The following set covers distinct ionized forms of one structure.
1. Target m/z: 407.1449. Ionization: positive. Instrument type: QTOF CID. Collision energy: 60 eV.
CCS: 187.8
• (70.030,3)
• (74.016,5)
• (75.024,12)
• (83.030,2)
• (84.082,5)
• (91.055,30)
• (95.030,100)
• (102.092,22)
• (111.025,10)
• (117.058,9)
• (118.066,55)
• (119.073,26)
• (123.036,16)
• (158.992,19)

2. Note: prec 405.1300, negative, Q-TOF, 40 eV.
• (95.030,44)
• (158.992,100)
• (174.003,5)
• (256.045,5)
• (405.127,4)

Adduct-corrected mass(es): 406.1376 from 407.1449 as [M+H]+, 406.1373 from 405.1300 as [M-H]-.
Formula	C20H23FN2O4S
Fragments	from the [M-H]- precursor, 256.045 C11H11FNO3S-; 174.003 C6H5FNO2S-; 158.992 C6H4FO2S-; 95.030 C6H4F-
Smiles	O=S(=O)(NC(Cc1ccccc1)C(=O)N1CCOC(C)C1)c1ccccc1F
Name	2-fluoro-N-[1-(2-methylmorpholin-4-yl)-1-oxo-3-phenylpropan-2-yl]benzene-1-sulfonamide
